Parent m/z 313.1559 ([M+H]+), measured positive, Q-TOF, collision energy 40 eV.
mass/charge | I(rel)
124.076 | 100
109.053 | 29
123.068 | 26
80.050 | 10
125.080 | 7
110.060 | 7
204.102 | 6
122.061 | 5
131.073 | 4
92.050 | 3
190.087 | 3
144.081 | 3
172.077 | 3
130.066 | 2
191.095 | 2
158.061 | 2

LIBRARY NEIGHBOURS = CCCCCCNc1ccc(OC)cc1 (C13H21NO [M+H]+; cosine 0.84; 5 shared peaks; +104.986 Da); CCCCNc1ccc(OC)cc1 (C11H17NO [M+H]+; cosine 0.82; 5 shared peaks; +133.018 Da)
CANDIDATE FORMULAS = C15H21FN2O4 (+0.3 ppm), C12H22F2N2O5 (-3.4 ppm), C18H20N2O3 (+3.9 ppm), C23H20O (-8.9 ppm); 37 CHNOPSFCl formulas within 10 ppm
FORMULA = C18H20N2O3
PRECURSOR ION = C18H21N2O3+
SMILES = COC(=O)c1cccc2c1CCCN2Cc1cncc(OC)c1
